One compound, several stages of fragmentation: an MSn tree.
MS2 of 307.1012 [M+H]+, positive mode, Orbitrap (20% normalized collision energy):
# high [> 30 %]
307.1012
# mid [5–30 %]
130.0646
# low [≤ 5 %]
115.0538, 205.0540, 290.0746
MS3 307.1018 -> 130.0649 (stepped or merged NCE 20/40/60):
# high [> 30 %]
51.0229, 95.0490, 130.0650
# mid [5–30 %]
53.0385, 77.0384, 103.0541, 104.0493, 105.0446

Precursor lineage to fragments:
C17H15N4S+ -(C8H7N3S)-> C9H8N+
Formula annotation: C17H14N4S. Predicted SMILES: c1cccc(-c2nnc3n2NCC=C(c2ccccc2)S3)c1. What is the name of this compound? 3,8-diphenyl-5,6-dihydro[1,2,4]triazolo[3,4-b][1,3,4]thiadiazepine.
